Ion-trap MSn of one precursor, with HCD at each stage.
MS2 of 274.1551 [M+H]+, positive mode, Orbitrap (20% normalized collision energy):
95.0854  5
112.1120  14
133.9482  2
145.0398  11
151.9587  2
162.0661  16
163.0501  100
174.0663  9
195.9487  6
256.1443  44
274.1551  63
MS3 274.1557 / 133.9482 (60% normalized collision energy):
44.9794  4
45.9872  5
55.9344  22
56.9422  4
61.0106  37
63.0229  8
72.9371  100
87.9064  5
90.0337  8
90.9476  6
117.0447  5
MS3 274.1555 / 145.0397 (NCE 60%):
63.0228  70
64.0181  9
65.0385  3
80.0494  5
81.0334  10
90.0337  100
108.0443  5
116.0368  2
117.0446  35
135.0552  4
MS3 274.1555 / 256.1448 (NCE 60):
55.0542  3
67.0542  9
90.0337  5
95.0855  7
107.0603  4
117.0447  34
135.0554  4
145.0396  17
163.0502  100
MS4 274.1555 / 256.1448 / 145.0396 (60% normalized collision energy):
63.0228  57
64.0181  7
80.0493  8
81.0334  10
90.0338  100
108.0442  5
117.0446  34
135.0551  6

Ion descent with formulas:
C15H20N3O2+, minus C7H15NO gives C8H5N2O+
C15H20N3O2+, minus H2O gives C15H18N3O+, minus C7H13N gives C8H5N2O+
Question: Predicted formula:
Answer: C15H19N3O2
Question: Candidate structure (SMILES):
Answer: N(CC(O)C1CCCC1)C(=O)c1cc2cccnc2[nH]1
